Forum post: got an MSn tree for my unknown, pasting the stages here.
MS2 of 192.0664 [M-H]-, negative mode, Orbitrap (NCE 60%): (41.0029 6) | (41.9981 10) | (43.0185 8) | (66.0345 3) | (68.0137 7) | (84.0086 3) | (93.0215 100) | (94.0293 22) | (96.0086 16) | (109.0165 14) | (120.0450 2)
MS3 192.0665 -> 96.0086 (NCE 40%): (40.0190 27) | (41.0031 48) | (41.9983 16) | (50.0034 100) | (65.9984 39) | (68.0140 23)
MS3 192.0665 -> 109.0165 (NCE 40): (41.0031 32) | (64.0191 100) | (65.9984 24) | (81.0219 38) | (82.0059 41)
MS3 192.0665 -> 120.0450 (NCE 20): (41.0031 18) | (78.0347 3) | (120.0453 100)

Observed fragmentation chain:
C10H10NO3- -(C5H7O)-> C5H3NO2-
C10H10NO3- -(C3H4O2)-> C7H6NO-
formula	C10H11NO3
smiles	O=C(O)c1ccnc(OC2CCC2)c1
name	2-cyclobutoxypyridine-4-carboxylic acid
